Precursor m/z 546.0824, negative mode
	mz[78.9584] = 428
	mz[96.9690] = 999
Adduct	[M-H]-
Formula	C23H20F2N5O5PS
Precursor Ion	C23H19F2N5O5PS-
Fragments	96.9690 H2O4P-, 78.9584 O3P-
Diagnostic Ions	96.9690 = dihydrogen phosphate; 78.9584 = metaphosphate
Class	Benzene and substituted derivatives / Phenylpropanes
Smiles	Fc1cc(F)ccc1C(Cn1cncn1)(OCOP(=O)(O)O)C(C)c1nc(-c2ccc(C#N)cc2)cs1
Name	Fosravuconazole
Instrument	Orbitrap ID-X
Collision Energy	NCE 20%
